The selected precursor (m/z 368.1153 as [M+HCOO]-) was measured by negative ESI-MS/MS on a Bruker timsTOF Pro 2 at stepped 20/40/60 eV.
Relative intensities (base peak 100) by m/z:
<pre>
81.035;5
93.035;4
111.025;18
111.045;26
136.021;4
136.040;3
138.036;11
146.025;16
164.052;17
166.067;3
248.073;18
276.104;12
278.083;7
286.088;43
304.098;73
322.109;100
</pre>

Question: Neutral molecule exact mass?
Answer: 323.1169
Question: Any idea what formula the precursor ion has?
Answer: C17H19FNO7-
Question: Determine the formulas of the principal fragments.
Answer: 322.109 C16H17FNO5-, 304.098 C16H15FNO4-, 286.088 C16H13FNO3-, 248.073 C13H11FNO3-, 164.052 C9H7FNO-, 146.025 C8H4NO2-, 111.045 C6H7O2-, 111.025 C6H4FO-
Question: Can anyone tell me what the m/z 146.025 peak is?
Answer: C8H4NO2-
Question: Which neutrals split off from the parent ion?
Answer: CH2O2 (formic acid from the adduct) to 322.109
Question: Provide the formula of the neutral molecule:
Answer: C16H18FNO5
Question: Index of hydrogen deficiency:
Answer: 8
Question: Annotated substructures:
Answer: amide, alcohol, benzene ring, aryl fluoride
Question: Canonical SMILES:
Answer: c1cc(F)c2c(c1)C(NC(=O)C1=CC(O)C(O)C(O)C1)CCO2
